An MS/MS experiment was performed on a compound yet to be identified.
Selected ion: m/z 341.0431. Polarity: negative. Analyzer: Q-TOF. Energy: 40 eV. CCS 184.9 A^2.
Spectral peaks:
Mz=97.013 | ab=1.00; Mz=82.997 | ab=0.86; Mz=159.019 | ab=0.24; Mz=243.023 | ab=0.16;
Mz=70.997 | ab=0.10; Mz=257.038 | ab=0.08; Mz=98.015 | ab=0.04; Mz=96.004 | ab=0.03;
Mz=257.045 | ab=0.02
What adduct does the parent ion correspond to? [M-H]-. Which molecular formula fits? C17H14N2O2S2. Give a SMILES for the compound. Cc1ccsc1C(=O)Nc1ccc(NC(=O)c2cccs2)cc1.
